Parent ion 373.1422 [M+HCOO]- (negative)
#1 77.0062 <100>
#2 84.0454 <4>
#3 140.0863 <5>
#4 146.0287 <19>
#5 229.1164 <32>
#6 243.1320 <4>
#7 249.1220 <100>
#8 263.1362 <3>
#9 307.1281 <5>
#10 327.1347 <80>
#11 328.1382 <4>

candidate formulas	C21H19F3 (+0.3 ppm), C12H26Cl2N4O2 (+2.2 ppm), C13H23F3N2O2S (+2.3 ppm); 49 CHNOPSFCl formulas within 10 ppm
formula	C13H23F3N2O2S
neutral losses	CH2O2 (formic acid from the adduct) to 327.1347
groups	urea; piperidine; trifluoromethyl
smiles	CC(CS(C)=O)NC(=O)N1CCC(C(F)(F)F)C(C)(C)C1
instrument	Bruker timsTOF Pro 2
collision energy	40 eV
ccs	180.4
